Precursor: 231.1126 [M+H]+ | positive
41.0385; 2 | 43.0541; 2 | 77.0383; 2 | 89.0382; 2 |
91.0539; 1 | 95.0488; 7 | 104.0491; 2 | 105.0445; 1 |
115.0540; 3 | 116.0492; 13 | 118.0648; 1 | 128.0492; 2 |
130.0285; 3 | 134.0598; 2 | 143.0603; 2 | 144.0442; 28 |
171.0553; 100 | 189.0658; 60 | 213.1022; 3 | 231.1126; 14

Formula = C13H14N2O2
Fragments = 213.1022 C13H13N2O+, 189.0658 C10H9N2O2+, 171.0553 C10H7N2O+
Neutral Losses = H2O (water) to 213.1022; C3H6 (propene) to 189.0658
Rdbe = 8
Smiles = CC(C)n1ncc(C(=O)O)c1-c1ccccc1
Name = 5-phenyl-1-(propan-2-yl)-1H-pyrazole-4-carboxylic acid
Instrument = Orbitrap ID-X
Collision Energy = stepped or merged NCE 20/30/60
